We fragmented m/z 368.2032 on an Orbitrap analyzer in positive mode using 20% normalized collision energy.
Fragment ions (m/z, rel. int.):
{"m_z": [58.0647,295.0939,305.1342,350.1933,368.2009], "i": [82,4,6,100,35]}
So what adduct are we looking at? [M+H]+. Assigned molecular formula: C23H29NOS. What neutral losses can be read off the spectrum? H2O (water) to 350.1933. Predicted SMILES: CN(C)CC1CCCCC1C1(O)c2ccccc2CSc2ccccc21.
